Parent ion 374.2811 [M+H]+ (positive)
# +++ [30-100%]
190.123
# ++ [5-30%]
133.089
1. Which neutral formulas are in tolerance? C22H35N3O2 (+2.4 ppm), C12H33F2N9O2 (+3.5 ppm), C17H33F2N7 (-7.3 ppm); 15 CHNOPSFCl formulas within 10 ppm
2. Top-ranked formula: C22H35N3O2
3. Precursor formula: C22H36N3O2+
4. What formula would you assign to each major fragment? 190.123 C12H16NO+, 133.089 C9H11N+
5. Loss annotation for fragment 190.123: C10H20N2O
6. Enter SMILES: CCCN(CC)c1ccc(C(=O)N2CCN(CC3CCOCC3)CC2)cc1
7. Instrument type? Bruker timsTOF Pro 2
8. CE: 40 eV
9. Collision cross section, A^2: 204.4
